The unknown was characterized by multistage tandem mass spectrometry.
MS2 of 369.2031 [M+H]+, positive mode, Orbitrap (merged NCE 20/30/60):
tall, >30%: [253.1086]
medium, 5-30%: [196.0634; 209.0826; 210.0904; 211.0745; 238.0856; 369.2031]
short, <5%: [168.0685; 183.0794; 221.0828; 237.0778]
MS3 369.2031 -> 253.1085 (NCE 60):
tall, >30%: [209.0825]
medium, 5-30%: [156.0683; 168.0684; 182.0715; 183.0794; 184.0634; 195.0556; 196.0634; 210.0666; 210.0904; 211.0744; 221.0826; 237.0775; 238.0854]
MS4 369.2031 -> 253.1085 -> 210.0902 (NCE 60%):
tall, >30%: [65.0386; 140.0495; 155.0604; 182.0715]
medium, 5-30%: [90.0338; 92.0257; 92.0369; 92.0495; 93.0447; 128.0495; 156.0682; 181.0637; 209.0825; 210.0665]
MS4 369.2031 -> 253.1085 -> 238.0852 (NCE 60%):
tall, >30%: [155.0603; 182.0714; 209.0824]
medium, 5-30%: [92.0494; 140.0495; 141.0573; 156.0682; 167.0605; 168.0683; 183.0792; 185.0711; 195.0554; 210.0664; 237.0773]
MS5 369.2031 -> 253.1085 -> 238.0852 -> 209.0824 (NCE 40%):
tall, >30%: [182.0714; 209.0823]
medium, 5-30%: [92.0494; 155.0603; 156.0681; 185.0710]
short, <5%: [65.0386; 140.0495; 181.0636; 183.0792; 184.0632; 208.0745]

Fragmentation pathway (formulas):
C19H25N6O2+ -(C5H12N2O)-> C14H13N4O+ -(CH3)-> C13H10N4O+ -(CHO)-> C12H9N4+
Empirical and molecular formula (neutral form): C19H24N6O2. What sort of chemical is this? Pyrrolotriazines / Pyrrolo2,1-f1,2,4triazines. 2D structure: COc1cccc(Nc2ncnn3ccc(CN4CCC(N)C(O)C4)c23)c1.
